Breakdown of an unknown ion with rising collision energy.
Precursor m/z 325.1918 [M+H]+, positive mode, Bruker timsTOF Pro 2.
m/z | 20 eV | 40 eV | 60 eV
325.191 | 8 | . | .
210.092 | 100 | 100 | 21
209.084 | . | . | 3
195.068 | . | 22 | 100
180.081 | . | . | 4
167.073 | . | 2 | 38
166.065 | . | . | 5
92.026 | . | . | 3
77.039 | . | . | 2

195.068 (C13H9NO+) becomes the base peak at high energy, while 210.092 (C14H12NO+) holds that role at low energy.
FRAGMENTS: 210.092 C14H12NO+, 195.068 C13H9NO+, 167.073 C12H9N+
FORMULA: C20H24N2O2
SMILES: CC(NC(=O)c1ccccc1N(C)c1ccccc1)C1CCCO1
